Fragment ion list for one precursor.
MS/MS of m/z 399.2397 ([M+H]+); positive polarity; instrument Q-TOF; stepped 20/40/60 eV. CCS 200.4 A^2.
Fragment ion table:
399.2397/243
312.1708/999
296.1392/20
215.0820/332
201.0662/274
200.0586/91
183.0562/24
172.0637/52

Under [M+H]+, neutral M equals 399.2397 - 1.0073 = 398.2324 Da.
Candidates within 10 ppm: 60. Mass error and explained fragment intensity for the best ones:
C22H30N4O3 +1.6 ppm, 100%
C19H34ClF3N2O +3.1 ppm, 96%
C14H34N6O5S +3.2 ppm, 80%
C17H31ClN8O +3.7 ppm, 99%
C15H35FN6OS2 +6.6 ppm, 96%
Result: C22H30N4O3 (+1.6 ppm, RDBE 10). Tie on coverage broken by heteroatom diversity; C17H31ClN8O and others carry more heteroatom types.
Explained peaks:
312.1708 C18H22N3O2+, loss of morpholine (C4H9NO)
215.0820 C12H11N2O2+, loss of C10H20N2O
201.0662 C11H9N2O2+, loss of C11H22N2O
200.0586 C11H8N2O2+, loss of C11H23N2O
172.0637 C10H8N2O+, loss of C12H23N2O2
Annotated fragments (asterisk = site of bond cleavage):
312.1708 *CC1CCCCN1C(=O)c1cnn(-c2ccccc2OC)c1C
215.0820 *C(=O)c1cnn(-c2ccccc2OC)c1C
Identified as 4-({1-[1-(2-methoxyphenyl)-5-methyl-1H-pyrazole-4-carbonyl]piperidin-2-yl}methyl)morpholine (C22H30N4O3); SMILES: COc1ccccc1-n1ncc(C(=O)N2CCCCC2CN2CCOCC2)c1C
